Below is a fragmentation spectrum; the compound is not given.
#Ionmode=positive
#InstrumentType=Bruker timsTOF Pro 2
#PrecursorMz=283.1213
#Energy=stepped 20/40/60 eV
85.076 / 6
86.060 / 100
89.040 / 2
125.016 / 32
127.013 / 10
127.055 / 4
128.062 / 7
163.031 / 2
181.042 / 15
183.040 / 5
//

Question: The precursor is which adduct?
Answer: [M+H]+
Question: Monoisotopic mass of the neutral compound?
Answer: 282.1135
Question: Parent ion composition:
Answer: C14H20ClN2O2+
Question: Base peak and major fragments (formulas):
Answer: 181.042 C10H10ClO+; 128.062 C10H8+; 125.016 C7H6Cl+; 86.060 C4H8NO+; 85.076 C4H9N2+
Question: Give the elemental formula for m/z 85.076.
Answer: C4H9N2+
Question: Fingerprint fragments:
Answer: 125.016 = chlorobenzyl
Question: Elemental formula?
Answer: C14H19ClN2O2
Question: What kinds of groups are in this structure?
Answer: amide, benzene ring, aryl chloride
Question: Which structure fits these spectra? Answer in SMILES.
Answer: C(=O)(CCCc1ccc(Cl)cc1)NCCCC(N)=O
